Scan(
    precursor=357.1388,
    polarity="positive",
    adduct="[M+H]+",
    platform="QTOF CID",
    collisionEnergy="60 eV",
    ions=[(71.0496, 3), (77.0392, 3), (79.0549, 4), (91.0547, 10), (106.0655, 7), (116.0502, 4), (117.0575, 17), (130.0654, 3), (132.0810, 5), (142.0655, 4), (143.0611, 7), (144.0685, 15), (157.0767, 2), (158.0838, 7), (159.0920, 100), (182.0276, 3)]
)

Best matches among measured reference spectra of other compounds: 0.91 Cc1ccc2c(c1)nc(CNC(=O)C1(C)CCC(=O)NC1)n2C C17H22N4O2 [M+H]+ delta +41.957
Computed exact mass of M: 356.1307
Chemical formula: C18H20N4O2S
Product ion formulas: 159.0920 C10H11N2+, 158.0838 C10H10N2+, 144.0685 C9H8N2+
Which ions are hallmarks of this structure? 77.0392 = phenyl
Compound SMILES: Cc1ccc2c(c1)nc(CNC(=O)c1csc(C3CCCO3)n1)n2C
